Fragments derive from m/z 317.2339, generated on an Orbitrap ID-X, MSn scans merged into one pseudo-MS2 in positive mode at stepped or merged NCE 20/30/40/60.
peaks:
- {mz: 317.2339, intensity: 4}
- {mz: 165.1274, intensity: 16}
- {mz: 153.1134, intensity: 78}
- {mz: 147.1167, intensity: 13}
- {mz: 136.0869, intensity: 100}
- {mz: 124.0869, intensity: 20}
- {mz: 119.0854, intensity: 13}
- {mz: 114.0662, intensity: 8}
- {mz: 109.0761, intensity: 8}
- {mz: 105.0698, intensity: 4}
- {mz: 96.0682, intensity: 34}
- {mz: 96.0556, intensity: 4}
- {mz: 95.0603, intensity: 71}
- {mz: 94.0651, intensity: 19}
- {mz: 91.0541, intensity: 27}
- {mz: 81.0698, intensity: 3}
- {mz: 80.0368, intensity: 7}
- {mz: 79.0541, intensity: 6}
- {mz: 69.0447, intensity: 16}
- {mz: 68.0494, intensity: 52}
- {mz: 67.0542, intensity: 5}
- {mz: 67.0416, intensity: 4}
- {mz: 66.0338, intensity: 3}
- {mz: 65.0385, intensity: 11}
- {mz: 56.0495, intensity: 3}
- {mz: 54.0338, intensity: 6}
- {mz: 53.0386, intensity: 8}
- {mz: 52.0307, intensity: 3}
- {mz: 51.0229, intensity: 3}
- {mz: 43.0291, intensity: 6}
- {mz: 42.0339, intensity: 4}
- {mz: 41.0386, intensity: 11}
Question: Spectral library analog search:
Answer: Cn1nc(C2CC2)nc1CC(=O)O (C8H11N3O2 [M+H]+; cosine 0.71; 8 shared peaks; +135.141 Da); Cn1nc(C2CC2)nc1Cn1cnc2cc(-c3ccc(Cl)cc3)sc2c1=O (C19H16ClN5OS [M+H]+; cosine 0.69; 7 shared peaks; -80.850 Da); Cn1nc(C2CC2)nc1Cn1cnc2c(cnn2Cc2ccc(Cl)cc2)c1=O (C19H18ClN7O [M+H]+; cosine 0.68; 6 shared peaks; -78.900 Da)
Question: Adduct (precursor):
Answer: [M+H]+
Question: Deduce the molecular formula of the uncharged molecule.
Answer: C18H28N4O
Question: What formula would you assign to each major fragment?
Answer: 153.1134 C7H13N4+; 136.0869 C7H10N3+; 124.0869 C6H10N3+
Question: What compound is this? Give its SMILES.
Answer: Cn1nc(C2CC2)nc1CNC1(CO)C2CC3CC(C2)CC1C3
